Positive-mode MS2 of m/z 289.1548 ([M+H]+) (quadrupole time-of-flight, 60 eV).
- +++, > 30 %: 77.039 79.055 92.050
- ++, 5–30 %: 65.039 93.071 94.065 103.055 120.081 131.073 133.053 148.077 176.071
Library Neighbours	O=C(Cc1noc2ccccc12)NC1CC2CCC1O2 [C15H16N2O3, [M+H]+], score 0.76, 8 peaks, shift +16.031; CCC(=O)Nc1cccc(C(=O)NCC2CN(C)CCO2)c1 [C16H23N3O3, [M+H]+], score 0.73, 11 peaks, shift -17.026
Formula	C16H20N2O3
Fragments	176.071 C10H10NO2+; 148.077 C9H10NO+; 133.053 C8H7NO+; 120.081 C8H10N+; 94.065 C6H8N+; 92.050 C6H6N+; 79.055 C6H7+; 77.039 C6H5+
Diagnostic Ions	77.039 = phenyl
Smiles	CCC(=O)Nc1cccc(C(=O)NC2CC3CCC2O3)c1
